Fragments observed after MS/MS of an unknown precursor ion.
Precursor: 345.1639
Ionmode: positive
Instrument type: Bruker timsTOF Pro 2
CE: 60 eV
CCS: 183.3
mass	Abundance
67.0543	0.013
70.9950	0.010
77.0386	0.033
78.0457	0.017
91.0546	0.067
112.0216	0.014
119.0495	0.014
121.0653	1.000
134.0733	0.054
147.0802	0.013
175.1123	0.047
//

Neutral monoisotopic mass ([M+H]+): 345.1639 - 1.0073 = 344.1566 Da
Candidate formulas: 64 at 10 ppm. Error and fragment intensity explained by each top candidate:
C12H24N8S2 +0.3 ppm, 100%
C16H25FN2O3S -1.1 ppm, 100%
C19H24N2O2S +2.3 ppm, 100%
C14H25ClN6S +4.7 ppm, 100%
C16H22F2N2O4 +5.4 ppm, 100%
Fragments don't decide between C19H24N2O2S and C12H24N8S2 here. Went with C19H24N2O2S (+2.3 ppm, RDBE 9).
Product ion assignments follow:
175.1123 C12H15O+, loss of C7H10N2OS
134.0733 C9H10O+, loss of C10H15N2OS
121.0653 C8H9O+, loss of C11H16N2OS
91.0546 C7H7+, loss of C12H18N2O2S
77.0386 C6H5+, loss of C13H20N2O2S; phenyl
Matched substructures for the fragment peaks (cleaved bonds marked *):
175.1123 *C1(c2ccc(OC)cc2)CCCC1
77.0386 *c1ccc(*)cc1
Everything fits COc1ccc(C2(C(=O)N(C)Cc3csc(C)n3)CCCC2)cc1, a C19H24N2O2S molecule.
Isomers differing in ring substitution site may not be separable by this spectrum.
